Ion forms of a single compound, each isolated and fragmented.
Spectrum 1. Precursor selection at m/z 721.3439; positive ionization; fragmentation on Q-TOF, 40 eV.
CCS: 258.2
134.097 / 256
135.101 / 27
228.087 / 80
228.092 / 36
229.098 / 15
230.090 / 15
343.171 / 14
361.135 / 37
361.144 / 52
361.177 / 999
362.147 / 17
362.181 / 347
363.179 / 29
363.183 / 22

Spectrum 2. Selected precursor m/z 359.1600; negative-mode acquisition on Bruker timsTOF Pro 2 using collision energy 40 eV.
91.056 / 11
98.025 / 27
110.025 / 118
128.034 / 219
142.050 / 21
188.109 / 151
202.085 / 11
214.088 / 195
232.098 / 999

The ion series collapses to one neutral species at 360.1683 from 721.3439 as [2M+H]+; 360.1673 from 359.1600 as [M-H]-.
Write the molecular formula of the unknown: C19H24N2O5. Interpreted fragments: from the [2M+H]+ precursor, 361.177 C19H25N2O5+; 228.087 C10H14NO5+; 134.097 C9H12N+. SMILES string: C1C(=O)N(CCc2ccccc2)CC1C(=O)N1CCOC(CC(=O)O)C1.
